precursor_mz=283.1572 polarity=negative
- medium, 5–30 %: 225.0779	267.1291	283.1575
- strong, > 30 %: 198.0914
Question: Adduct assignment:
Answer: [M-H]-
Question: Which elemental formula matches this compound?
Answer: C16H20N4O
Question: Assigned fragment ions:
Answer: 225.0779 C12H9N4O-
Question: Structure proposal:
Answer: CC(C)(C)C(=O)Nc1cccc(-c2nc(C3CC3)n[nH]2)c1
Question: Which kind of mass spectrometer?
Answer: Bruker timsTOF Pro 2
Question: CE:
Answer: 40 eV
